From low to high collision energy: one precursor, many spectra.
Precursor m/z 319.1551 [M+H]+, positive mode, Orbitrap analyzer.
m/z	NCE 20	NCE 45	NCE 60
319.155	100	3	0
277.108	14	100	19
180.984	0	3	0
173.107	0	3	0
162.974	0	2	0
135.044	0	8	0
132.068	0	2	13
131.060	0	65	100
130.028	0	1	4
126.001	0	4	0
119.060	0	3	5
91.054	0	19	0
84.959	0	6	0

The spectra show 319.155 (C19H19N4O+) as the strongest signal at low energy, with 131.060 (C8H7N2+) taking its place at high energy.
{"fragments": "277.108 C16H13N4O+; 132.068 C8H8N2+; 131.060 C8H7N2+; 91.054 C7H7+", "formula": "C19H18N4O", "smiles": "CC(C)n1cnc2cc(CNC(=O)c3ccc(C#N)cc3)ccc21", "name": "4-CYANO-N-{[1-(PROPAN-2-YL)-1H-1,3-BENZODIAZOL-5-YL]METHYL}BENZAMIDE"}
